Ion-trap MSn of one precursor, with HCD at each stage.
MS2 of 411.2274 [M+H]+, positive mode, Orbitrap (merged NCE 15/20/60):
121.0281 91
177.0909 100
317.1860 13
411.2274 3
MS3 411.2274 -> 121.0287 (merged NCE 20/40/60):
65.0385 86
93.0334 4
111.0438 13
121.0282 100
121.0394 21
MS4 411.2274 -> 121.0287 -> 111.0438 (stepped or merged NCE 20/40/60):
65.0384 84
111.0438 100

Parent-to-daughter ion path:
C24H31N2O4+ -(C17H26N2O2)-> C7H5O2+
Question: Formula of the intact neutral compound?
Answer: C24H30N2O4
Question: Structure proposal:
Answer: CCCCOc1ccc(C(=O)NCC2CCN(C(=O)Oc3ccccc3)CC2)cc1
